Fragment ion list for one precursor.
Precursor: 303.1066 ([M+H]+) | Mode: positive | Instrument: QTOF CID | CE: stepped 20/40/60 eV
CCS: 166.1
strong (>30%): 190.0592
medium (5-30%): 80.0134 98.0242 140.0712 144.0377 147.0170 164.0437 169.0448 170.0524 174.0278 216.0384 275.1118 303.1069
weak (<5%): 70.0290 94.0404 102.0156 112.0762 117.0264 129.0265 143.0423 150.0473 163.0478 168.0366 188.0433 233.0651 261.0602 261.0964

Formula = C12H13F3N4O2
Smiles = CC(C)N1C(=O)CC(Nc2nccc(C(F)(F)F)n2)C1=O
